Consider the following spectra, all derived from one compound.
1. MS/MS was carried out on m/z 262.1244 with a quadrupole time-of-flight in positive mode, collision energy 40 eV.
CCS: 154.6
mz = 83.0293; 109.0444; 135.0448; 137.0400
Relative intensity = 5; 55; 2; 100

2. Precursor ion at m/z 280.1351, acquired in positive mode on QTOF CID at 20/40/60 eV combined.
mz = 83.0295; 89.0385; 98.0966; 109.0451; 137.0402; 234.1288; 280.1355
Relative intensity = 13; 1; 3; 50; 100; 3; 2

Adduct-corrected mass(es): 279.1277 from 262.1244 as [M+H-H2O]+, 279.1278 from 280.1351 as [M+H]+.
- Formula: C15H18FNO3
- Give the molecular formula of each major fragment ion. from the [M+H-H2O]+ precursor, 137.0400 C8H6FO+; 109.0444 C7H6F+
- Structure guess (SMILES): Cc1cc(F)ccc1C(=O)N1CCCC(C)C1C(=O)O
- Proper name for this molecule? 1-(4-fluoro-2-methylbenzoyl)-3-methylpiperidine-2-carboxylic acid
